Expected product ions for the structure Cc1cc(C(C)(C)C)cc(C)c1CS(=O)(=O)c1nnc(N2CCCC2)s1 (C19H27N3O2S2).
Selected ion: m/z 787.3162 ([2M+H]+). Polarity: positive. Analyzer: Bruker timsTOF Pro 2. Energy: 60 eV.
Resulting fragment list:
mz = { 97.076,168.060,175.149,330.201 };
intensity = { 0.07,0.26,0.96,1.00 };
label = ["","","C13H19+",""]
